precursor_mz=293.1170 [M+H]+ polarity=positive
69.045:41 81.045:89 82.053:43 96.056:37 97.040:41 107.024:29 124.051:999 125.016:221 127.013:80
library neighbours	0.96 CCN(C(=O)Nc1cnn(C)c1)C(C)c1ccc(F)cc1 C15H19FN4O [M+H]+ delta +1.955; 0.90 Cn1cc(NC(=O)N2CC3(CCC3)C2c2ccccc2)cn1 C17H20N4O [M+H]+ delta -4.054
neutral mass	292.1091
candidate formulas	C17H18F2S (0.0 ppm), C7H16F4N6S (+1.4 ppm), C11H20N2O5S (+1.5 ppm), C14H17ClN4O (+2.2 ppm), C11H17FN2O6 (+9.1 ppm); 40 CHNOPSFCl formulas within 10 ppm
formula	C14H17ClN4O
smiles	c1c(Cl)cccc1CN(CC)C(=O)Nc1cnn(C)c1
instrument	Bruker timsTOF Pro 2
collision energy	40 eV
ccs	173.0
